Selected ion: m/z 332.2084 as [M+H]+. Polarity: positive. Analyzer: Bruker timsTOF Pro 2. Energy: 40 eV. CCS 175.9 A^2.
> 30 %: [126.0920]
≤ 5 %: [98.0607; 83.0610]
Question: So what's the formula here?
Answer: C17H25N5O2
Question: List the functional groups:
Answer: amide, tertiary amine, morpholine, imidazole
Question: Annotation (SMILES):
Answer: CCN1CCOC(CNC(=O)Cc2ccc[nH]2)C1c1nccn1C
